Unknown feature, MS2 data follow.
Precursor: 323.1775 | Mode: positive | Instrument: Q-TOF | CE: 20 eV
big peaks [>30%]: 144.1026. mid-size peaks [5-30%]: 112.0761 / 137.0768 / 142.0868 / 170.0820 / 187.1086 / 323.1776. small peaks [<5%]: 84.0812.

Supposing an [M+H]+ ion, M works out to 323.1775 - 1.0073 = 322.1702 Da.
There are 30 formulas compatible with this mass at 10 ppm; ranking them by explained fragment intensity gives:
C17H23FN2O3 +3.0 ppm, 100%
C14H24F2N2O4 -0.6 ppm, 90%
C12H26N4O4S +8.5 ppm, 90%
With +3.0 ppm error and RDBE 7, C17H23FN2O3 fits the fragments better than the alternatives.
Working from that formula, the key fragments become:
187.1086 C8H15N2O3+, loss of C9H9F
170.0820 C8H12NO3+, loss of C9H12FN
144.1026 C7H14NO2+, loss of C10H10FNO
142.0868 C7H12NO2+, loss of C10H12FNO
137.0768 C9H10F+, loss of C8H14N2O3
112.0761 C6H10NO+, loss of C11H14FNO2
Best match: COC(=O)C1CCN(C(=O)NC(C)c2ccc(C)c(F)c2)CC1 [C17H23FN2O3]
